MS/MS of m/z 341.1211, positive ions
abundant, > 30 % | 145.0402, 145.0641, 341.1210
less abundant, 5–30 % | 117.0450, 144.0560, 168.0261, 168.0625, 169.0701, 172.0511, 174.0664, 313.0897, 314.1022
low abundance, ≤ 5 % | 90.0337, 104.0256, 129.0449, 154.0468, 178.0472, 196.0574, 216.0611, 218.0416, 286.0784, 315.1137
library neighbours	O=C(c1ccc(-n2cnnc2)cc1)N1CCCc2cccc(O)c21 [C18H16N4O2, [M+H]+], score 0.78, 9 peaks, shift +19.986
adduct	[M+H]+
formula	C18H14F2N4O
precursor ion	C18H15F2N4O+
name	6,7-difluoro-1-[3-(1H-1,2,4-triazol-1-yl)benzoyl]-1,2,3,4-tetrahydroquinoline
smiles	O=C(c1cccc(-n2cncn2)c1)N1CCCc2cc(F)c(F)cc21
instrument	Bruker timsTOF Pro 2
collision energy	40 eV
ccs	183.2
